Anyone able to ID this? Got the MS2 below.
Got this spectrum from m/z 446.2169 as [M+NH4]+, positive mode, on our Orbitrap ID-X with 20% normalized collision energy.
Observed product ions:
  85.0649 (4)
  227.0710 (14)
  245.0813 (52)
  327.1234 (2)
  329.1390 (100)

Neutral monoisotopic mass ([M+NH4]+): 446.2169 - 18.0338 = 428.1831 Da
Within 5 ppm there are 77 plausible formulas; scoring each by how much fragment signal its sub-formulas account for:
C24H28O7 -1.0 ppm, 100%
C16H30ClFN4O6 -1.7 ppm, 100%
C16H31F2N4O3PS +1.9 ppm, 100%
C21H20N10O +2.1 ppm, 92%
C17H28N6O5S -2.6 ppm, 100%
Tie-break: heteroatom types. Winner C24H28O7 (-1.0 ppm, RDBE 11); runner-up C17H28N6O5S needs more element kinds.
Annotated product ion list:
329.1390 C19H21O5+, loss of C5H11NO2
245.0813 C14H13O4+, loss of C10H19NO3
227.0710 C14H11O3+, loss of C10H21NO4
85.0649 C5H9O+, loss of C19H23NO6
Structural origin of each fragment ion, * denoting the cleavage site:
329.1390 *C1c2c(ccc3ccc(=O)oc23)OC(C)(C)C1OC(=O)CC(C)C
227.0710 *C1c2c(ccc3ccc(=O)oc23)OC(C)(C)C1*
85.0649 *C(=O)CC(C)C
Can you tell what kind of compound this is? Pyranocoumarins
List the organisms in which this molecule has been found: Glehnia littoralis
Which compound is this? [8,8-dimethyl-10-(3-methylbut-2-enoyloxy)-2-oxo-9,10-dihydropyrano[2,3-f]chromen-9-yl] 3-methylbutanoate, C24H28O7, SMILES C1(OC(=O)CC(C)C)C(OC(=O)C=C(C)C)c2c(ccc3ccc(=O)oc23)OC1(C)C.
